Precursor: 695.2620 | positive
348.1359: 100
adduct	[2M+H]+
formula	C20H17N3O3
instrument	Bruker timsTOF Pro 2
collision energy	20 eV
ccs	254.8
